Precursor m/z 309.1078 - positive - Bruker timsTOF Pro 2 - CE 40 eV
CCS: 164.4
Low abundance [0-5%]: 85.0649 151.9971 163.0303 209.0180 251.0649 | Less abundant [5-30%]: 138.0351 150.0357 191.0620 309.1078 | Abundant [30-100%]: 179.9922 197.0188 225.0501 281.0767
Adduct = [M+H]+
Precursor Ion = C15H18FN2O2S+
Fragments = 281.0767 C13H14FN2O2S+, 225.0501 C10H10FN2OS+, 197.0188 C8H6FN2OS+, 191.0620 C10H8FN2O+, 179.9922 C8H3FNOS+, 85.0649 C5H9O+
Neutral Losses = C2H4 (ethylene) to 281.0767
Formula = C15H17FN2O2S
Rdbe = 8
Smiles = CCn1c(SCC2CCOC2)nc2ccc(F)cc2c1=O
